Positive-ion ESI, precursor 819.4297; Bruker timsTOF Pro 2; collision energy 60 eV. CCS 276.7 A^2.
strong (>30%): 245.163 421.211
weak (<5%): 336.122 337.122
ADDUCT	[2M+Na]+
FORMULA	C23H30N2O4
PRECURSOR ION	C46H60N4NaO8+
SMILES	O=C(O)c1ccccc1CCC(=O)N1CCC2(CC1)CC2C(=O)N1CCCCC1
